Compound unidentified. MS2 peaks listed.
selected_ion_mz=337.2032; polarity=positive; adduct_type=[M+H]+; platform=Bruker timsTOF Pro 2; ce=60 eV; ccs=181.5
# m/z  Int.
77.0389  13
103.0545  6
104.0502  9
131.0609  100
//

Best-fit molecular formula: C20H24N4O. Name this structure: N-(5-{[(1H-indazol-7-yl)methyl]amino}-2-methylphenyl)-2,2-dimethylpropanamide. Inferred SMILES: Cc1ccc(NCc2cccc3cn[nH]c23)cc1NC(=O)C(C)(C)C.
